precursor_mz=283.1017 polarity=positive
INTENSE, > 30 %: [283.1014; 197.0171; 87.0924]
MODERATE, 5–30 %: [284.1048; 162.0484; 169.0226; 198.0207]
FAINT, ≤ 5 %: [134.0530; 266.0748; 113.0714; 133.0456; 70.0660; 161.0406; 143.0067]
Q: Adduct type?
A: [M+H]+
Q: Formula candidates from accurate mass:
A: C11H19FO5S (+2.5 ppm), C14H16ClFN2O (+3.2 ppm), C10H20FN2O2PS (-8.1 ppm); 31 CHNOPSFCl formulas within 10 ppm
Q: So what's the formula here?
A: C14H16ClFN2O
Q: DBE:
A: 7
Q: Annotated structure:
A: NC1CCN(C(=O)C2CC2c2c(F)cccc2Cl)C1
Q: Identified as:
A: 1-[2-(2-chloro-6-fluorophenyl)cyclopropanecarbonyl]pyrrolidin-3-amine
Q: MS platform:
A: Bruker timsTOF Pro 2
Q: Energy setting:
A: 20 eV
Q: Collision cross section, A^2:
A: 160.9
